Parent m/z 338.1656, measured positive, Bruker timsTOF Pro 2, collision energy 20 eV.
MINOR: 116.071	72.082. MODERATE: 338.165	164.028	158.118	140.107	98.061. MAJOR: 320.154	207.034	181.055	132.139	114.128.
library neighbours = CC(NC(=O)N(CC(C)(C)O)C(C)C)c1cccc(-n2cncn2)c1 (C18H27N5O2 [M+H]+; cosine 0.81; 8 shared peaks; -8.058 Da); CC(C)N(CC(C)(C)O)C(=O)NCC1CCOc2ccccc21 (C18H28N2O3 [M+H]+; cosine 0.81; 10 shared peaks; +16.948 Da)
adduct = [M+H]+
formula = C15H23N5O2S
rdbe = 7
smiles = CC(C)N(CC(C)(C)O)C(=O)NCc1nc(-c2cccs2)n[nH]1
